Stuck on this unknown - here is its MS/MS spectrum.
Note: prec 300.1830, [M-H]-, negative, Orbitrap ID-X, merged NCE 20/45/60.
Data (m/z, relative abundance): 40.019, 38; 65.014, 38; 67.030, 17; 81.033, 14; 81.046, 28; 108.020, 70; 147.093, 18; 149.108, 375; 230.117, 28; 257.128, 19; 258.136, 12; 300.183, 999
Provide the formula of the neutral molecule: C16H23N5O. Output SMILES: C1CCCC(c2cc(C(=O)Nc3cnn(C(C)C)c3)n[nH]2)C1.
